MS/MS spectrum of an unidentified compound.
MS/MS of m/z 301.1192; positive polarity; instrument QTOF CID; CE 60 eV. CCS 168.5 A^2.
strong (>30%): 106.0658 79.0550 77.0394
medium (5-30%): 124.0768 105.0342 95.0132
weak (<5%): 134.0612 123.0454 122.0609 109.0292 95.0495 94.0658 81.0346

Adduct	[M+H]+
Formula	C16H16N2O4
Smiles	c12ccoc1CCN(C(=O)c1cc(C)c(C)cn1)C2C(=O)O
